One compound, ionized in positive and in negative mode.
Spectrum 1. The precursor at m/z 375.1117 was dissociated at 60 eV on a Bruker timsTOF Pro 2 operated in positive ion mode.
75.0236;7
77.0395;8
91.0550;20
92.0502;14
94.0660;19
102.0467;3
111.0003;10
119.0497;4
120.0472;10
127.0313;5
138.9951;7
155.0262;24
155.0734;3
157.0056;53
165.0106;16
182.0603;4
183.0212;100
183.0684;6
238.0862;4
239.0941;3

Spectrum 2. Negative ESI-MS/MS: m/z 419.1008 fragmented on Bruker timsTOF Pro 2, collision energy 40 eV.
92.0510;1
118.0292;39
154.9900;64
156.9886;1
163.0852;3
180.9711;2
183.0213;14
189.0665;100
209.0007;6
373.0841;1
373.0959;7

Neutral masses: 374.1044 from 375.1117 as [M+H]+, 374.1026 from 419.1008 as [M+HCOO]-.
{"formula": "C19H19ClN2O4", "fragments": "from the [M+H]+ precursor, 183.0212 C9H8ClO2+, 157.0056 C7H6ClO2+, 155.0262 C8H8ClO+, 94.0660 C6H8N+, 91.0550 C7H7+", "smiles": "CCNC(=O)c1cccc(NC(=O)Cc2cc(Cl)c3c(c2)OCCO3)c1"}
